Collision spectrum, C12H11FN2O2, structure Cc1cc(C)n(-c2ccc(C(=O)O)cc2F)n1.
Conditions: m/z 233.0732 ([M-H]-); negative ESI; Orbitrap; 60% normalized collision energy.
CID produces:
TALL [over 30%]:
153.0450 [C10H5N2-]; 154.0529 [C10H6N2-]
MEDIUM [5 to 30%]:
75.0235 [C6H3-]; 76.0187 [C5H2N-]; 95.0609 [C5H7N2-]; 101.0391; 119.0609; 127.0421; 128.0500; 142.0655; 146.0604; 168.0685 [C11H8N2-]; 169.0763 [C11H9N2-]
SHORT [up to 5%]:
116.0501; 157.0400; 171.0556 [C10H7N2O-]
